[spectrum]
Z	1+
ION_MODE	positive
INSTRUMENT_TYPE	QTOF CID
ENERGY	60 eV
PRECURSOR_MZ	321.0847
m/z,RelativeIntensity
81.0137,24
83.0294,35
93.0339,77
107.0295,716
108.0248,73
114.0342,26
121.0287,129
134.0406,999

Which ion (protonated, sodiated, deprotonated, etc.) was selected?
[M+H]+
MolecularFormula:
C16H11F3N2O2
SMILES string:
N#Cc1ccc(CNC(=O)c2ccccc2OC(F)F)c(F)c1
Exam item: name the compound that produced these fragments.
N-[(4-cyano-2-fluorophenyl)methyl]-2-(difluoromethoxy)benzamide
